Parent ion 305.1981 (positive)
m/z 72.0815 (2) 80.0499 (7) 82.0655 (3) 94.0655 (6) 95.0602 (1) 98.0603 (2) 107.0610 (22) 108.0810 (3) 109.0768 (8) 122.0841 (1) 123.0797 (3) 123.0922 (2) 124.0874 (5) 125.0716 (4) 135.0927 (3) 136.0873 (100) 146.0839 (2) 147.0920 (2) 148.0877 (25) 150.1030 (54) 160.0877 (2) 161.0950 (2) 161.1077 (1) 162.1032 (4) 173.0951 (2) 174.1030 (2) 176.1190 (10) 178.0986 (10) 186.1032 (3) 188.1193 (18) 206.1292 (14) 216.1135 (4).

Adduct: [M+H]+
Formula: C16H24N4O2
Precursor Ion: C16H25N4O2+
Fragments: 206.1292 C11H16N3O+, 188.1193 C11H14N3+, 178.0986 C9H12N3O+, 176.1190 C10H14N3+, 150.1030 C8H12N3+, 148.0877 C8H10N3+, 136.0873 C7H10N3+, 107.0610 C6H7N2+
Groups: amide, alcohol, piperidine, pyrrolidine, pyrimidine
Smiles: C(=O)(N1CCCC1)C1(O)CCCN(c2ncc(C)c(C)n2)C1
Instrument: Bruker timsTOF Pro 2
Collision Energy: 60 eV
Ccs: 170.2
